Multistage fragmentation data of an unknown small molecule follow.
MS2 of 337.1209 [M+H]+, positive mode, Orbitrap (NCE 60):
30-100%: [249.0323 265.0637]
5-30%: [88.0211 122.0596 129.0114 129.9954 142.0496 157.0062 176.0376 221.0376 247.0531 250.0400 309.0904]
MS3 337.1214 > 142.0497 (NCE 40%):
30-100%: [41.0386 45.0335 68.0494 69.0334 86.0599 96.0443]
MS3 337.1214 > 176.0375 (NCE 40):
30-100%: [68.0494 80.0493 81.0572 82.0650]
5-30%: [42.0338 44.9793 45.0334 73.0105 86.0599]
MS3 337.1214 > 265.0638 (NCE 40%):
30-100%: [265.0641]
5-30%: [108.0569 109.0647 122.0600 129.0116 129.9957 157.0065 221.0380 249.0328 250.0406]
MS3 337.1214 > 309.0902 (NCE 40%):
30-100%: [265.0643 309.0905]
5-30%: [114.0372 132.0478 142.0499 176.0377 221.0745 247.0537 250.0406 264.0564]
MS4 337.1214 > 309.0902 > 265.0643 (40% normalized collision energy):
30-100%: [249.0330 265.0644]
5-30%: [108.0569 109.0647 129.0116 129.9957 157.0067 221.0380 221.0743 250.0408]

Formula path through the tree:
C16H21N2O4S+ -(C4H8O)-> C12H13N2O3S+
C16H21N2O4S+ -(C2H4)-> C14H17N2O4S+ -(C2H4O)-> C12H13N2O3S+
Formula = C16H20N2O4S
Smiles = CCOC(=O)c1sc(=Nc2ccc(OC)cc2)n(CCO)c1C
Name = ethyl 3-(2-hydroxyethyl)-2-[(4-methoxyphenyl)imino]-4-methyl-2,3-dihydro-1,3-thiazole-5-carboxylate
